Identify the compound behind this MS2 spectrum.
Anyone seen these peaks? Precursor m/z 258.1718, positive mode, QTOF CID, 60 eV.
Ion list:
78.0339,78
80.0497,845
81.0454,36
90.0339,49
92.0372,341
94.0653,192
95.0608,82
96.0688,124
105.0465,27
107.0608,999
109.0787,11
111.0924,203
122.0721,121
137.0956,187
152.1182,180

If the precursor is [M+H]+, then M = 258.1718 - 1.0073 = 257.1645 Da.
Filtering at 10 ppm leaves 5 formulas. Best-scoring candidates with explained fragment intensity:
C14H19N5 +1.9 ppm, 100%
C11H20FN5O -2.6 ppm, 99%
C13H24ClN3 -5.3 ppm, 54%
C14H19N5 explains the most fragment signal, so it is taken as the formula (+1.9 ppm, 8 rings plus double bonds).
Peak-by-peak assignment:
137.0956 C7H11N3+, loss of C7H9N2
107.0608 C6H7N2+, loss of C8H13N3
94.0653 C6H8N+, loss of C8H12N4
92.0372 C5H4N2+, loss of C9H16N3
80.0497 C5H6N+, loss of C9H14N4
The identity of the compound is CCc1cc(N(C)Cc2ccc(N)nc2)nc(C)n1, formula C14H19N5.
